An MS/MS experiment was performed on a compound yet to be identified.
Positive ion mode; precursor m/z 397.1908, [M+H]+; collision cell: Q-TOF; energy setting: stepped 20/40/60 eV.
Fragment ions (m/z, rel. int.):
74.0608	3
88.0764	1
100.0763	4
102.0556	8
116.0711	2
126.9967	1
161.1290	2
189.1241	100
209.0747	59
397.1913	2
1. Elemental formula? C18H28N4O4S
2. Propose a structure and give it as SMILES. CN(CC(=O)O)CC1CN(C(=O)Nc2ncc(C3CCCCC3)s2)CCO1
3. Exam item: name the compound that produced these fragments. 2-[({4-[(5-cyclohexyl-1,3-thiazol-2-yl)carbamoyl]morpholin-2-yl}methyl)(methyl)amino]acetic acid
